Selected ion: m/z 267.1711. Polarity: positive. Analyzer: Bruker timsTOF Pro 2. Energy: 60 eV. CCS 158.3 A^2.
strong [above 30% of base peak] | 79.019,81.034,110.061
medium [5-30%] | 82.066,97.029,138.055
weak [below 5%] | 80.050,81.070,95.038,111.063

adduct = [M+H]+
formula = C14H22N2O3
fragments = 110.061 C6H8NO+; 81.034 C5H5O+; 79.019 C5H3O+
smiles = CNC(=O)c1ccc(CN(C)C2CCCCC2O)o1
